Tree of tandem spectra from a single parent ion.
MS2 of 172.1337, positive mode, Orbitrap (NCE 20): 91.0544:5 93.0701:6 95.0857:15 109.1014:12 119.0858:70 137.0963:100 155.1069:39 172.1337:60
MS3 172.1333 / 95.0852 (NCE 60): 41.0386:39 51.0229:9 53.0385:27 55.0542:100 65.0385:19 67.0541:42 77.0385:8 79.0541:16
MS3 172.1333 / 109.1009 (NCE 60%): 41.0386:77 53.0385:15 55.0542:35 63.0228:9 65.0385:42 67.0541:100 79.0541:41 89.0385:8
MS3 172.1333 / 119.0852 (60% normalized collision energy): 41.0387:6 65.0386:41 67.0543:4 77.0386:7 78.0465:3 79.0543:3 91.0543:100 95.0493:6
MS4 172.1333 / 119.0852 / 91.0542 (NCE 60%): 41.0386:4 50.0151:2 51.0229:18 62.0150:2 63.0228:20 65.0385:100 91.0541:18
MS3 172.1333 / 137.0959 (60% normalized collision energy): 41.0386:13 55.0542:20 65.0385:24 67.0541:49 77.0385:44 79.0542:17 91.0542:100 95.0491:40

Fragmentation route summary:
C9H18NO2+, minus C2H7NO2 gives C7H11+
C9H18NO2+, minus CH5NO2 gives C8H13+
C9H18NO2+, minus H7NO2 gives C9H11+, minus C2H4 gives C7H7+
C9H18NO2+, minus H5NO gives C9H13O+
Question: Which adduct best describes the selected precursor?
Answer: [M+H]+
Question: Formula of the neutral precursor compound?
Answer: C9H17NO2
Question: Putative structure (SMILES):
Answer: C(CC1CCCCC1N)C(=O)O
